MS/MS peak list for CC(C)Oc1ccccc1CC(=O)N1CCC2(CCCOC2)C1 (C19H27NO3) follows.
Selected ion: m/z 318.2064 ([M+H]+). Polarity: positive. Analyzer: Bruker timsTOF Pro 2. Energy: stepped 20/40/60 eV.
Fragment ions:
s (above 30% of base peak): 276.161,318.208
m (5-30%): 77.040,79.055,107.050,135.045,142.124
w (below 5%): 124.113
CCS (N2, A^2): 179.6
